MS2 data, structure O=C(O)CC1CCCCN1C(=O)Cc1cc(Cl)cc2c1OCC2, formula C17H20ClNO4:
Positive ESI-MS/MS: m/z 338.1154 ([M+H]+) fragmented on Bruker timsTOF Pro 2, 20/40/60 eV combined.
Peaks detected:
strong (>30%): 84.0817 [C5H10N+] 139.0318 [C8H8Cl+] 144.1025 [C7H14NO2+] 167.0267 [C9H8ClO+] 338.1166 [C17H21ClNO4+]
medium (5-30%): 103.0551 [C8H7+] 278.0950 [C15H17ClNO2+] 320.1061 [C17H19ClNO3+]
CCS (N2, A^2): 175.8
